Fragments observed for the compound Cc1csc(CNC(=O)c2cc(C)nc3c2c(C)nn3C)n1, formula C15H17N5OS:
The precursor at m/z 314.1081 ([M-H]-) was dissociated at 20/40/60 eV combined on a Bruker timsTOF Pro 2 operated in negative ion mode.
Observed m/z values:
m_z 314.109 rel_int 100; m_z 160.088 rel_int 35; m_z 153.013 rel_int 28; m_z 98.008 rel_int 56
